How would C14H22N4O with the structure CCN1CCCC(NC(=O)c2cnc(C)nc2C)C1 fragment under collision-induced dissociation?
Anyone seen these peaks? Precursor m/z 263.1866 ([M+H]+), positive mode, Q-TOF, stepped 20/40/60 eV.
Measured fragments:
> 30 % | 112.112,263.187
5–30 % | 80.050,84.081,107.061,135.056,218.129
≤ 5 % | 82.065,110.097
CCS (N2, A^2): 172.5
